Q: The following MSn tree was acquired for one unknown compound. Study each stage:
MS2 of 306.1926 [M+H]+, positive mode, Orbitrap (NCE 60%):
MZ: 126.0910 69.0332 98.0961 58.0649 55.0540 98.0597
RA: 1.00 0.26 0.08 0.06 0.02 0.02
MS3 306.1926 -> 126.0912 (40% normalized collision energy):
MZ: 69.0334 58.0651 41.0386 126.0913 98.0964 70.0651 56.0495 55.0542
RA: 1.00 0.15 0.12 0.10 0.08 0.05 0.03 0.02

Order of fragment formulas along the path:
C15H24N5O2+ -(C8H12N4O)-> C7H12NO+
{"formula": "C15H23N5O2", "smiles": "CCC(C(=O)N1CC(n2nc(C)nc2C)C1)N1CCCC1=O"}
